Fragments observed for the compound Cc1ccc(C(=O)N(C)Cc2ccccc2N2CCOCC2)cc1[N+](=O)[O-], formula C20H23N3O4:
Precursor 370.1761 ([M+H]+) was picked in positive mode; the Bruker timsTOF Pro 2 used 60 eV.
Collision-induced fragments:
{90.047  12 / 91.055  43 / 117.058  32 / 118.042  25 / 118.066  100 / 120.082  50 / 130.066  24 / 131.074  45 / 132.081  26 / 133.089  19 / 146.097  61 / 147.032  13 / 148.113  65 / 164.035  17 / 176.108  39}
Ion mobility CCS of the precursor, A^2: 189.8
